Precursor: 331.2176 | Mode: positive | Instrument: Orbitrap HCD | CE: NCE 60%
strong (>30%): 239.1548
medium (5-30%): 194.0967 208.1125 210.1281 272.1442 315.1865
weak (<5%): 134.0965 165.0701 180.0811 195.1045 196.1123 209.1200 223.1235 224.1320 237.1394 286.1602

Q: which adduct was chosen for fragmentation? [M+H]+. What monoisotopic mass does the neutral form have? 330.2096. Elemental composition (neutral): C23H26N2. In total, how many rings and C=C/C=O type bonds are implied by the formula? 12. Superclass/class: Benzenoids / Triphenyl compounds. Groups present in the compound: aniline nitrogen, benzene ring. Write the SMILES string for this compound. CN(C)c1ccc(C(c2ccccc2)c2ccc(N(C)C)cc2)cc1. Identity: Leucomalachite green.
